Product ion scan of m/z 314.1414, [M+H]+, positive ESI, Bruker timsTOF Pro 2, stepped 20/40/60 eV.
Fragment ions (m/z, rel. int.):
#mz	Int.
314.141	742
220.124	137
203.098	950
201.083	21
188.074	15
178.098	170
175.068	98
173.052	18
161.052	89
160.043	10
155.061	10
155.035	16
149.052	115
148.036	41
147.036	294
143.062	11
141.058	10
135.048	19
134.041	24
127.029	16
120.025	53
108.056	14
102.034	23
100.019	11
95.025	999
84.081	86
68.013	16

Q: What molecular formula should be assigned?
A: C16H16FN5O
Q: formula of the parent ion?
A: C16H17FN5O+
Q: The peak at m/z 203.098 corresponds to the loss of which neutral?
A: C4H5N3O
Q: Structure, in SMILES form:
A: N#Cc1ccc(N2CCCC(NC(=O)c3cn[nH]c3)C2)c(F)c1
